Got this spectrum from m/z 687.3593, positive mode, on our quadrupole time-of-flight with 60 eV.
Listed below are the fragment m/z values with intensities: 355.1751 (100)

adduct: [2M+Na]+
formula: C17H24N4O3
fragments: 355.1751 C17H24N4NaO3+
